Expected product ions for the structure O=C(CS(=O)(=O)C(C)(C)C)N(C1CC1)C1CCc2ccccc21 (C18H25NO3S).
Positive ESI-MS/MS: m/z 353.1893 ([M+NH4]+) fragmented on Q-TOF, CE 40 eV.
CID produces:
peaks:
  - mz: 84.9739
    intensity: 32
  - mz: 99.0056
    intensity: 18
  - mz: 115.0552
    intensity: 100
  - mz: 198.1588
    intensity: 18
  - mz: 219.1006
    intensity: 32
